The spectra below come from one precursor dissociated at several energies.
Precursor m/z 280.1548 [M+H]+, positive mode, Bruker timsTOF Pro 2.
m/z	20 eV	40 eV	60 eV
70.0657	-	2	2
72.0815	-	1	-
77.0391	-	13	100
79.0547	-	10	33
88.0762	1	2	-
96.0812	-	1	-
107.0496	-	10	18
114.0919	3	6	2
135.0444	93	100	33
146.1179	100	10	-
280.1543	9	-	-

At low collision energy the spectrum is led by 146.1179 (C7H16NO2+); at high energy, 77.0391 (C6H5+) takes over.
Can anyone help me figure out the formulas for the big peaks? 146.1179 C7H16NO2+, 135.0444 C8H7O2+, 107.0496 C7H7O+, 79.0547 C6H7+, 77.0391 C6H5+
Q: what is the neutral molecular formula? C15H21NO4
Which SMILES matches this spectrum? COCC1CN(C(=O)c2cccc(C)c2O)CC(C)O1
